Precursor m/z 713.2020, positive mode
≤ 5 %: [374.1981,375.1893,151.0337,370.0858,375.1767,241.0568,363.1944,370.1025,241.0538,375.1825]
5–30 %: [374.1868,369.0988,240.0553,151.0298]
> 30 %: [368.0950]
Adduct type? [2M+Na]+
Q: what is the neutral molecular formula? C16H16FN5OS
For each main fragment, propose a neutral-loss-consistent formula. 151.0298 C5H8N2NaS+
Canonical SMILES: Cc1csc(CNC(=O)Nc2ccnn2Cc2ccccc2F)n1
Which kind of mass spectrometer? Bruker timsTOF Pro 2
Collision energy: 20/40/60 eV combined
CCS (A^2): 253.3
